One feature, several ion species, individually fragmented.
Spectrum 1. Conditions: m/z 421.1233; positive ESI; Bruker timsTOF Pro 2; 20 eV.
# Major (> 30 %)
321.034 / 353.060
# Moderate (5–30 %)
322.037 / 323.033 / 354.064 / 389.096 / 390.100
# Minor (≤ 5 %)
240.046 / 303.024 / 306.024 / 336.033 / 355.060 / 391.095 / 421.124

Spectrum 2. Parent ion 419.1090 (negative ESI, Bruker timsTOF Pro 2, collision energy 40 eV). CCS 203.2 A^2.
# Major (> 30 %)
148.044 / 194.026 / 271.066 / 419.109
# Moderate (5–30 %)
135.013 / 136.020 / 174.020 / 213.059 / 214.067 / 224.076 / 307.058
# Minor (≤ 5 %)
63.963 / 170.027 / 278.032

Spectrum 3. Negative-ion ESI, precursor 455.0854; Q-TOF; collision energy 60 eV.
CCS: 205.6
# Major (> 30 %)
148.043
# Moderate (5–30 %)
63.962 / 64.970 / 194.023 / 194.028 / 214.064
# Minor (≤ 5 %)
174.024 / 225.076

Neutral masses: 420.1160 from 421.1233 as [M+H]+, 420.1163 from 419.1090 as [M-H]-, 420.1160 from 455.0854 as [M+Cl]-.
Neutral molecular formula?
C20H21FN2O5S
Major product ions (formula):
from the [M+Cl]- precursor, 194.028 C9H8NO2S-; 148.043 C5H10NO2S-; 64.970 HO2S-; 63.962 O2S-
Elucidated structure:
COC(=O)c1cc(NC(=O)c2cccc(S(=O)(=O)NC3CCCC3)c2)ccc1F
